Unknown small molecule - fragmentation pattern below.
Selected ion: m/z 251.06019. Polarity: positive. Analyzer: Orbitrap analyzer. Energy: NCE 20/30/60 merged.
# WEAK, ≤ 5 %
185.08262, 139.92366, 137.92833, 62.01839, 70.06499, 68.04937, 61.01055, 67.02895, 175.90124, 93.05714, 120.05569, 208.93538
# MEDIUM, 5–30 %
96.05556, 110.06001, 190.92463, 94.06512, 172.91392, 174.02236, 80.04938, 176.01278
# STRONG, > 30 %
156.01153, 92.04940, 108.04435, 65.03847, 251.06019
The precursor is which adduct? [M+H]+. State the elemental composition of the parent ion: C10H11N4O2S+. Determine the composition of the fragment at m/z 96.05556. C4H6N3+. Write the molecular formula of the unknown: C10H10N4O2S. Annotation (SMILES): Nc1ccc(S(=O)(=O)Nc2ncccn2)cc1. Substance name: sulfadiazine.
